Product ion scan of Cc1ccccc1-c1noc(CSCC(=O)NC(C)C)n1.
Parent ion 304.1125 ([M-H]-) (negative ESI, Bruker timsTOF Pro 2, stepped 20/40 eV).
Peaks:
102.0020 100 C3H4NOS-
132.0489 7 C5H10NOS-
144.0478 26 C6H10NOS-
144.0544 6
204.0368 10 C10H8N2OS-
